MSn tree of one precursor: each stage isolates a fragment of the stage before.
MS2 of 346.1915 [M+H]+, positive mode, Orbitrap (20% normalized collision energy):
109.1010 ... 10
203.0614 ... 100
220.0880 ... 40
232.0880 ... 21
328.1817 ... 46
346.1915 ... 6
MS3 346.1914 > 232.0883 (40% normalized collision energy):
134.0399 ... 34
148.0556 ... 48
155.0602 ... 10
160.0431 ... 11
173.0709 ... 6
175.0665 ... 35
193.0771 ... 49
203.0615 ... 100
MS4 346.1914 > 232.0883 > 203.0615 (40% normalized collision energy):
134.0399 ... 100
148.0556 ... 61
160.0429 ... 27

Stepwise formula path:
C19H25FN3O2+ -(C7H14O)-> C12H11FN3O+ -(CH3N)-> C11H8FN2O+
1. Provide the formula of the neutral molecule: C19H24FN3O2
2. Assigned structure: Cn1cc(-c2ccc(F)c(C(=O)NCC3(C)CCCCC3O)c2)cn1
